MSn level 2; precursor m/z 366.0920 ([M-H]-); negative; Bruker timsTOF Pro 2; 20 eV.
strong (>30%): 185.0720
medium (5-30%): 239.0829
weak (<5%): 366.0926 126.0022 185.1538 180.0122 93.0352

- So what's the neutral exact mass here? 367.0991
- what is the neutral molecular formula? C19H17N3O3S
- Parent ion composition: C19H16N3O3S-
- functional_groups: amide, benzene ring, pyridine, thiophene
- Report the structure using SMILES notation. O=C(CCNC(=O)c1cccs1)Nc1cccnc1Oc1ccccc1
